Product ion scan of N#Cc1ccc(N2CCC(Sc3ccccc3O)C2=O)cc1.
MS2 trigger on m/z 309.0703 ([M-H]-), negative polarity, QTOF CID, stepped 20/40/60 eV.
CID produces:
INTENSE (> 30 %): 125.007. MODERATE (5–30 %): 123.999; 93.035. FAINT (≤ 5 %): 97.012; 96.004; 309.071.
Collision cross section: 170.3
